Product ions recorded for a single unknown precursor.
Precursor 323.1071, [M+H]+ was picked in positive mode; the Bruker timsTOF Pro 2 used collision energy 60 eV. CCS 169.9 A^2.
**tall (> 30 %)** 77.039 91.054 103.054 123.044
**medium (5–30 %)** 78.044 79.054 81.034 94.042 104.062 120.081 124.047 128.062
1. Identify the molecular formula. C15H18N2O4S
2. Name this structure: 2,5-dimethyl-N-[2-(4-sulfamoylphenyl)ethyl]furan-3-carboxamide
3. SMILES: Cc1cc(C(=O)NCCc2ccc(S(N)(=O)=O)cc2)c(C)o1
